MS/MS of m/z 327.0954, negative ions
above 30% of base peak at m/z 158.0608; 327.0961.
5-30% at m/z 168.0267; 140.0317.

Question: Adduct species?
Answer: [M-H]-
Question: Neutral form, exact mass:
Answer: 328.1023
Question: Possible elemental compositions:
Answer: C18H14F2N2O2 (+1.0 ppm), C13H17FN4O3S (+6.5 ppm), C10H22Cl2N6S (+7.0 ppm); 74 CHNOPSFCl formulas within 10 ppm
Question: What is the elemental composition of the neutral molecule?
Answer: C18H14F2N2O2
Question: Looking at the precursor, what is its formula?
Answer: C18H13F2N2O2-
Question: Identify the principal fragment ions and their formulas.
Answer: 168.0267 C8H4F2NO-; 158.0608 C10H8NO-; 140.0317 C7H4F2N-
Question: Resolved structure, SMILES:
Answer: Cn1c(C(=O)NCc2ccc(F)c(F)c2)cc2ccccc2c1=O
Question: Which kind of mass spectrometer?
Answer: Bruker timsTOF Pro 2
Question: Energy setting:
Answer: 20 eV
Question: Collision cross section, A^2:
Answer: 176.9
